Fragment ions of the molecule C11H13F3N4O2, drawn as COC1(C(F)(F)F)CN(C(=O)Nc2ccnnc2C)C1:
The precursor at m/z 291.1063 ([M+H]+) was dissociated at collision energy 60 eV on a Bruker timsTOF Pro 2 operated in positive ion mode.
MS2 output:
Mz: [81.0457, 108.0561, 111.0559, 136.0512]
height: [18, 16, 6, 100]
assignment: [null, "C5H6N3+", null, null]
